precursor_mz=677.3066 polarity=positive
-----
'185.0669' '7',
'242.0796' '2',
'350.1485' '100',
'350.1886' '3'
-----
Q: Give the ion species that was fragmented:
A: [2M+Na]+
Q: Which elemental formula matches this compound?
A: C18H21N3O3
Q: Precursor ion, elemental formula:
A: C36H42N6NaO6+
Q: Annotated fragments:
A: 350.1485 C18H21N3NaO3+
Q: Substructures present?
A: amide; methoxy; benzene ring; pyridine
Q: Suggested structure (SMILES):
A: COCc1cccc(C(=O)NCCC(=O)Nc2ccc(C)cn2)c1
Q: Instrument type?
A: Bruker timsTOF Pro 2
Q: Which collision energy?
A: 60 eV
Q: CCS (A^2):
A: 245.1
